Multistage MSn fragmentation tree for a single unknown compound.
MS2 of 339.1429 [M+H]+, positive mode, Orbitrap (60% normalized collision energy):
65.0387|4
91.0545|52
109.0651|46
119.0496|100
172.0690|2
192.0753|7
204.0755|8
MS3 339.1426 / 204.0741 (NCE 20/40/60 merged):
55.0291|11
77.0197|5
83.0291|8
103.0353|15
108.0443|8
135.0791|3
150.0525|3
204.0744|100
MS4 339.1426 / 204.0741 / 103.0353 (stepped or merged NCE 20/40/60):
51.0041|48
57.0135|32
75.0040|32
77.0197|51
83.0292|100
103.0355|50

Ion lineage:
C16H18F3N4O+, minus C8H9NO gives C8H9F3N3+, minus C3H4FN3 gives C5H5F2+
Formula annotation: C16H17F3N4O. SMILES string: Cc1cccc(C(=O)NCc2nnc3n2CCC(C(F)(F)F)C3)c1.
